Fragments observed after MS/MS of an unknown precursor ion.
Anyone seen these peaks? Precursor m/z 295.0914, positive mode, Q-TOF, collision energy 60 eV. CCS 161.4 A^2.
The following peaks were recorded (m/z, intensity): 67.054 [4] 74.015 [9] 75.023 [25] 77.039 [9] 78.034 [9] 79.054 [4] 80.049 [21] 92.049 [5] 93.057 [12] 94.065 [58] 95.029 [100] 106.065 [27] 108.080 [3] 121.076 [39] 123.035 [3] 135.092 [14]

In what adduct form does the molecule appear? [M+H]+. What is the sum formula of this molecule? C14H15FN2O2S. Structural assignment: CC1c2cccn2CCN1S(=O)(=O)c1ccc(F)cc1.
